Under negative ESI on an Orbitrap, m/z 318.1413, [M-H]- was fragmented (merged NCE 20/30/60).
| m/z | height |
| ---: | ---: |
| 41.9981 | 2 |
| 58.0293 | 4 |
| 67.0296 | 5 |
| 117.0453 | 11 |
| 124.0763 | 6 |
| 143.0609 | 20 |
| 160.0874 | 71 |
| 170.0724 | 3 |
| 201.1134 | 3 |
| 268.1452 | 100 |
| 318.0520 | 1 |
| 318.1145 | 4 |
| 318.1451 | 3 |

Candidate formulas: C13H26N3O2PS (+0.8 ppm), C17H19F2N3O (-3.3 ppm), C11H24ClF2N3O3 (+3.6 ppm); 14 CHNOPSFCl formulas within 5 ppm
Neutral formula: C17H19F2N3O
What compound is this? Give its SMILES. CC(NC(=O)CC1C=CCC1)c1nc2ccccc2n1C(F)F
